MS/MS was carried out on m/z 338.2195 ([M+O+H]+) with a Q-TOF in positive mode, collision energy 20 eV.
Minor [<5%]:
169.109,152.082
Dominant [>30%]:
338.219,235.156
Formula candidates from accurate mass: C16H27N5O2 (+2.6 ppm), C16H35NOS2 (+4.1 ppm), C11H28ClN9 (+5.3 ppm), C15H31NO6 (+6.8 ppm), C21H27N3 (-9.9 ppm); 10 CHNOPSFCl formulas within 10 ppm
What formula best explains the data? C16H27N5O2
What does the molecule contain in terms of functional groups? amide; alcohol; tertiary amine; pyrrolidine
Translate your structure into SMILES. Cc1c(C(=O)NC2CCCC2N2CCC(O)C2)nnn1C(C)C
Proposed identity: N-[(1R,2S)-2-(3-hydroxypyrrolidin-1-yl)cyclopentyl]-5-methyl-1-(propan-2-yl)-1H-1,2,3-triazole-4-carboxamide
